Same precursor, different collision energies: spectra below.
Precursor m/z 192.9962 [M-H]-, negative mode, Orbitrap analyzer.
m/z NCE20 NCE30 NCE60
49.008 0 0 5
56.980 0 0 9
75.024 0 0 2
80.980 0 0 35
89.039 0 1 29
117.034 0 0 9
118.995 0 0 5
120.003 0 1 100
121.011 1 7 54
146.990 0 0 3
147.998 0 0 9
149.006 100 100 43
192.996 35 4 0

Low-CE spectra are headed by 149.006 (C8H5OS-); high-CE spectra are headed by 120.003 (C7H4S-).
{"fragments": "149.006 C8H5OS-; 121.011 C7H5S-; 120.003 C7H4S-", "formula": "C9H6O3S", "smiles": "O=C(O)c1cc(O)c2sccc2c1"}
